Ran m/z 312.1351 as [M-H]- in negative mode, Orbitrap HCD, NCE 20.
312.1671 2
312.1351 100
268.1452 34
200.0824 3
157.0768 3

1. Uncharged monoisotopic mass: 313.1426
2. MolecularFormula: C17H19N3O3
3. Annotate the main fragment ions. 268.1452 C16H18N3O-
4. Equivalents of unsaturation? 10
5. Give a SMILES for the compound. C1C(C(=O)O)CCCN1C(=O)c1cnn(Cc2ccccc2)c1
